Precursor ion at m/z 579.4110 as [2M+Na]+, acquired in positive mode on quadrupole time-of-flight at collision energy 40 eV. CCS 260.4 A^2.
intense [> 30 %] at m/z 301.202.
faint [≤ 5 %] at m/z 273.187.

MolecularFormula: C15H26N4O. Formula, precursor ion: C30H52N8NaO2+. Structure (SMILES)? CC1CCC(N(C)C(=O)CCCCc2c[nH]nn2)CC1.
